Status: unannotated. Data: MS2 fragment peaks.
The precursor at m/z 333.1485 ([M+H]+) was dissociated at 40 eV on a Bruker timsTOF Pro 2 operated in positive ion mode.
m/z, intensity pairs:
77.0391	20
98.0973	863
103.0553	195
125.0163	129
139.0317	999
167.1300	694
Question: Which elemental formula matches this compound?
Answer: C17H21ClN4O
Question: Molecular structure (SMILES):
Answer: O=C(CCc1ccccc1Cl)N1CCCC(Cn2cncn2)C1
Question: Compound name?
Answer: 3-(2-chlorophenyl)-1-{3-[(1H-1,2,4-triazol-1-yl)methyl]piperidin-1-yl}propan-1-one
